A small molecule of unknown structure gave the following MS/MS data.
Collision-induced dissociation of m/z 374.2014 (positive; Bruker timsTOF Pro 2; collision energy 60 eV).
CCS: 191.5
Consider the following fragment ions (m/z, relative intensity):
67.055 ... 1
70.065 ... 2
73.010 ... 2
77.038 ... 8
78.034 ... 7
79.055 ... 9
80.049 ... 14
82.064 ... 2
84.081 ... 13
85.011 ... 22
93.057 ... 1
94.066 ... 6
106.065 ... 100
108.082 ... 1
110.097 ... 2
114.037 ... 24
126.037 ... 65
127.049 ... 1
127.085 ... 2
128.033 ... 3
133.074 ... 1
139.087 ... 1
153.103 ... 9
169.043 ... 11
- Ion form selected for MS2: [M+H]+
- Which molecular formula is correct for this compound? C19H27N5OS
- Predicted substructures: tertiary amine; urea; pyridine; piperidine; thiazole
- Proposed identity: 3-[(2,4-dimethyl-1,3-thiazol-5-yl)methyl]-1-{1-[1-(pyridin-4-yl)ethyl]piperidin-4-yl}urea
- Resolved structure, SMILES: N1(C(C)c2ccncc2)CCC(NC(=O)NCc2sc(C)nc2C)CC1
